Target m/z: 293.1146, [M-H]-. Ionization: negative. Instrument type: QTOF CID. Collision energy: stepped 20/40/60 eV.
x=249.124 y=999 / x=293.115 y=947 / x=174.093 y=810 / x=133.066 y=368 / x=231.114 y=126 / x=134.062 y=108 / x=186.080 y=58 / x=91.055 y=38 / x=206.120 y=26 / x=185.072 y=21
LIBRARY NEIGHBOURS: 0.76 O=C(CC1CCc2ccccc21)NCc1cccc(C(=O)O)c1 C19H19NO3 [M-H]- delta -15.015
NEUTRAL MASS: 294.1216
FORMULA: C14H18N2O5
SMILES: COCC(C)(NC(=O)c1ccc(C)c(C(=O)O)c1)C(N)=O
